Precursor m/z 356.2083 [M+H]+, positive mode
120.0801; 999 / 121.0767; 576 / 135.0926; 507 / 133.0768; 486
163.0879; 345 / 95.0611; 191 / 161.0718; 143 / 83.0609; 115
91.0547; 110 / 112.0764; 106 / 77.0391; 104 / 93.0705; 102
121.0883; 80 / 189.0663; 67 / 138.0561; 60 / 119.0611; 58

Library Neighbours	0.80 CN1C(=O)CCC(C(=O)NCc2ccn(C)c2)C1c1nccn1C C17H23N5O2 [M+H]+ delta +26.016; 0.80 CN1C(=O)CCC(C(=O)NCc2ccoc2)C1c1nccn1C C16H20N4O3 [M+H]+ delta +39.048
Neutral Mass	355.2008
Candidate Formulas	C19H25N5O2 (+0.6 ppm), C13H30ClN5O4 (+6.7 ppm), C16H29N5O2S (-8.9 ppm); 32 CHNOPSFCl formulas within 10 ppm
Formula	C19H25N5O2
Smiles	Cc1cc(C)c(CNC(=O)C2CCC(=O)N(C)C2c2nccn2C)cn1
Instrument	Bruker timsTOF Pro 2
Collision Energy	60 eV
Ccs	182.0
